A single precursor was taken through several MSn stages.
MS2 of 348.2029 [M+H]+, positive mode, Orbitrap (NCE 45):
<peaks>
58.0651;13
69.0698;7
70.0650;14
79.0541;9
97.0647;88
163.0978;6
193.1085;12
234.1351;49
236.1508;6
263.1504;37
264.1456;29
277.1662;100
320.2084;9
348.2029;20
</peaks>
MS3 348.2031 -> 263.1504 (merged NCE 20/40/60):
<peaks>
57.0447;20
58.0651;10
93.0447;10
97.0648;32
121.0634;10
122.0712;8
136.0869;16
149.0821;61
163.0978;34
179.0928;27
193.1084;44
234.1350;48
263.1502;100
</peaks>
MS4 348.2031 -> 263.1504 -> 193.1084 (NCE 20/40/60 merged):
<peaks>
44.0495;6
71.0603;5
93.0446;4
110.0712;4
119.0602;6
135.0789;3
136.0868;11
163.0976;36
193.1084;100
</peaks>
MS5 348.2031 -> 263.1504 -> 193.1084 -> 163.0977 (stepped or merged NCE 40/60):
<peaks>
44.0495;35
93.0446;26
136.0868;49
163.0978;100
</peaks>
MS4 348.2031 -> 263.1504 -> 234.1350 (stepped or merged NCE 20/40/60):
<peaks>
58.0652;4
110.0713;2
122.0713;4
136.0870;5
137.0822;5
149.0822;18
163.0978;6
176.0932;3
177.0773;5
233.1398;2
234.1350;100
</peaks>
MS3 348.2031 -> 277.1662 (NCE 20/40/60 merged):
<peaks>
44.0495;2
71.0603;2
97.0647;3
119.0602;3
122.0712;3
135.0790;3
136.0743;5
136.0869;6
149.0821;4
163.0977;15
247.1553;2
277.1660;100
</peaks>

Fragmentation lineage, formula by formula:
C17H26N5O3+ -(C4H7NO)-> C13H19N4O2+ -(C4H6O)-> C9H13N4O+ -(CH2O)-> C8H11N4+
C17H26N5O3+ -(C4H7NO)-> C13H19N4O2+ -(HN2)-> C13H18N2O2+
C17H26N5O3+ -(C3H5NO)-> C14H21N4O2+
1. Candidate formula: C17H25N5O3
2. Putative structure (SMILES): CN1CCN(c2cc(N3CCOC4(CCCOC4)C3)ncn2)CC1=O
